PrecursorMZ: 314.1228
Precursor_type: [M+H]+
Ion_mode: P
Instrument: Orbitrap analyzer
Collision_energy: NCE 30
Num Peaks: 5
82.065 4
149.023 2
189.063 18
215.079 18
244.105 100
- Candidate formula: C13H14F3N5O
- Annotation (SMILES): FC(F)(F)c1ccc(N2CCN(Cc3nnco3)CC2)nc1
